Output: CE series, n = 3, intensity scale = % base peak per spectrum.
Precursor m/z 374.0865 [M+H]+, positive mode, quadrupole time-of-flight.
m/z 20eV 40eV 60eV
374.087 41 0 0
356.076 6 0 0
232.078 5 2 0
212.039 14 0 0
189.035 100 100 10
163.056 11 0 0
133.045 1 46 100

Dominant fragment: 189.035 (C11H6FO2+) at low energy, 133.045 (C9H6F+) at high energy.
FORMULA	C19H16FNO4S
SMILES	O=C(NCCS(=O)(=O)c1ccccc1)c1ccc(-c2ccccc2F)o1
NAME	N-[2-(benzenesulfonyl)ethyl]-5-(2-fluorophenyl)furan-2-carboxamide
